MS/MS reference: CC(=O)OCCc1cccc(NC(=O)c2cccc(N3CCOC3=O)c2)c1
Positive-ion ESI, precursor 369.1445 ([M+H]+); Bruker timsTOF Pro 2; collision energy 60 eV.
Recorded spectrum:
[77.0384,18], [79.0542,20], [90.0335,4], [91.0544,98], [103.0540,7], [105.0337,14], [106.0655,55], [107.0131,5], [116.0496,15], [117.0575,40], [118.0652,34], [119.0491,3], [120.0815,7], [128.0496,7], [134.0606,41], [146.0592,6], [162.0554,100], [190.0504,89]
